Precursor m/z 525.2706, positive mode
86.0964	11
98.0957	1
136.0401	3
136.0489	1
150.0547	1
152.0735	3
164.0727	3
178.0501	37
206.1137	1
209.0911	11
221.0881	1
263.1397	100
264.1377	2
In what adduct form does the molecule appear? [2M+H]+
What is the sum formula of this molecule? C14H18N2O3
Fragment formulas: 263.1397 C14H19N2O3+; 209.0911 C10H13N2O3+; 178.0501 C9H8NO3+; 136.0401 C7H6NO2+; 86.0964 C5H12N+
Compute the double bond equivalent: 7
Structure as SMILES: CC(=O)Nc1ccc(O)c(C(=O)N(C)CC2CC2)c1
State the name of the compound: N-(cyclopropylmethyl)-5-acetamido-2-hydroxy-N-methylbenzamide
Which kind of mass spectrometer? Bruker timsTOF Pro 2
Collision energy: stepped 20/40/60 eV
Collision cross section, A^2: 220.7
